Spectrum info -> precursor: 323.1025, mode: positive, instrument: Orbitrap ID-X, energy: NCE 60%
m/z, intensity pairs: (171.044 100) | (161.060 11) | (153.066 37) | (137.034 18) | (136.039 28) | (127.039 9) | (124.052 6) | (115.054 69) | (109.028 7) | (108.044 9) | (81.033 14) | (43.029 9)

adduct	[M+H]+
fragments	171.044 C11H7O2+; 153.066 C7H9N2O2+; 136.039 C7H6NO2+; 115.054 C9H7+; 81.033 C5H5O+
formula	C18H14N2O4
rdbe	13
groups	amide, phenol, benzene ring
smiles	O=C(NN=Cc1ccc(O)c(O)c1)c1cc2ccccc2cc1O
name	Dynasore
